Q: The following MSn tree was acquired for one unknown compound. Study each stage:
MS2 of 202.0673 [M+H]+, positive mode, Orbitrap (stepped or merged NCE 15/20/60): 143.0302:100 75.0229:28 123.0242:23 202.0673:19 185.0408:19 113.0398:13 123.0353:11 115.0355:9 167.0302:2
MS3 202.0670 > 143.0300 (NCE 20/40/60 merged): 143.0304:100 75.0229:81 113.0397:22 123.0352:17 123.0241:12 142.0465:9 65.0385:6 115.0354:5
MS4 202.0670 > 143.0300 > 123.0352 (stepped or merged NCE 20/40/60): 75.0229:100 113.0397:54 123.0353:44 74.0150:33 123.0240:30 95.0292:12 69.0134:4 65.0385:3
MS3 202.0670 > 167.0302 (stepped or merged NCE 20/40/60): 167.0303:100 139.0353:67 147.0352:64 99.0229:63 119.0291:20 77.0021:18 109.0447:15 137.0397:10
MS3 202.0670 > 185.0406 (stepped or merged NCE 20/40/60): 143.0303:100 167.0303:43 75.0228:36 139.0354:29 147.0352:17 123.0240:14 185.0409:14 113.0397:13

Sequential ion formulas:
C9H10F2NO2+ -(C2H5NO)-> C7H5F2O+
C9H10F2NO2+ -(H5NO)-> C9H5F2O+
C9H10F2NO2+ -(H3N)-> C9H7F2O2+
Which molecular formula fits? C9H9F2NO2
Identify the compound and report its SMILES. C(N)(CC(=O)O)c1c(F)cccc1F
